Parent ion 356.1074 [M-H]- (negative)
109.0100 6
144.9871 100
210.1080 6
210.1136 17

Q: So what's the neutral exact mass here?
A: 357.1143
Q: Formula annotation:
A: C17H21ClFNO4
Q: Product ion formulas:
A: 210.1136 C11H16NO3-, 144.9871 C6H3ClFO-, 109.0100 C6H2FO-
Q: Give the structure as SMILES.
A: O=C(O)CCC1CCCN(C(=O)CCOc2ccc(F)cc2Cl)C1
Q: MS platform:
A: Bruker timsTOF Pro 2
Q: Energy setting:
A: 40 eV
Q: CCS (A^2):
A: 188.5
